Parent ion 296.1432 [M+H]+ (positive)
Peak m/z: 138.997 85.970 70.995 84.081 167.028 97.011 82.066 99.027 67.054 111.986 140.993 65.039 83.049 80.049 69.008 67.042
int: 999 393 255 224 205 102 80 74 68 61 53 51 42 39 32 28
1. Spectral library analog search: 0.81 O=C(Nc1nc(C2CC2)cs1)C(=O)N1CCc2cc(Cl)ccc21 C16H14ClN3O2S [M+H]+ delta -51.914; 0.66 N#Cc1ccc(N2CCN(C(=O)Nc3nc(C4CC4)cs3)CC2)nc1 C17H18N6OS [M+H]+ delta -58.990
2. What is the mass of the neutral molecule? 295.1354
3. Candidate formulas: C14H21N3O2S (+1.6 ppm), C9H22ClN7S (+4.5 ppm), C13H26ClNO2S (-4.6 ppm); 24 CHNOPSFCl formulas within 10 ppm
4. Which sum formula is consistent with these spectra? C14H21N3O2S
5. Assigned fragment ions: 167.028 C7H7N2OS+; 138.997 C5H3N2OS+; 111.986 C4H2NOS+; 84.081 C5H10N+; 83.049 C5H7O+; 82.066 C5H8N+; 67.054 C5H7+; 65.039 C5H5+
6. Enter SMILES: N(C(=O)N1CCC(COCC)C1)c1nc(C2CC2)cs1
7. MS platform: Bruker timsTOF Pro 2
8. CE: 60 eV
9. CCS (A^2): 173.5
